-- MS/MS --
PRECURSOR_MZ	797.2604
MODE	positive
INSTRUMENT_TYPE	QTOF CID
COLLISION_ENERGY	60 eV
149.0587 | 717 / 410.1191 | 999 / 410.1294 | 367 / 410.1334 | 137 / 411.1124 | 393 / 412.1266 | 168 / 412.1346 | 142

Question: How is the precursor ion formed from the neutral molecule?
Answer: [2M+Na]+
Question: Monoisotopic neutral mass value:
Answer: 387.1350
Question: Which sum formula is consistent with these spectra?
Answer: C20H22ClN3O3
